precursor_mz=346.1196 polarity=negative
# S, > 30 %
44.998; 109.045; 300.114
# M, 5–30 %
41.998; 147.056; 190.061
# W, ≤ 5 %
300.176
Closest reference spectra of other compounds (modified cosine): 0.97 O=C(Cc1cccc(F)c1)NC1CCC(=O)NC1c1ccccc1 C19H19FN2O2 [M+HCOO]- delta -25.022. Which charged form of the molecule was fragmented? [M+HCOO]-. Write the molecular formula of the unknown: C16H16FN3O2. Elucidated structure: O=C(Cc1cccc(F)c1)NC1CCc2n[nH]c(=O)cc2C1. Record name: 2-(3-fluorophenyl)-N-(3-oxo-2,3,5,6,7,8-hexahydrocinnolin-6-yl)acetamide. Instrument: Orbitrap ID-X. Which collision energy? NCE 15/20/60 merged.
